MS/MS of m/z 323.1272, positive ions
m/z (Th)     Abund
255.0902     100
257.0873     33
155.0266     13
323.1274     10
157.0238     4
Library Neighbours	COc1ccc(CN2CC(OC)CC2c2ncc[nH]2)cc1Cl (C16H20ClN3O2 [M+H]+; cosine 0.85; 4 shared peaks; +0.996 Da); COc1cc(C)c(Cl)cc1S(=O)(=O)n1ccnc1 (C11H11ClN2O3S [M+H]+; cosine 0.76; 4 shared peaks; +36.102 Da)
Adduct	[M+H]+
Formula	C15H19ClN4O2
Fragments	255.0902 C12H16ClN2O2+, 155.0266 C8H8ClO+
Groups	methoxy, urea, benzene ring, imidazole, aryl chloride
Smiles	COc1ccc(Cl)cc1CNC(=O)NC(C)Cn1ccnc1
Instrument	Bruker timsTOF Pro 2
Collision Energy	20 eV
Ccs	165.9
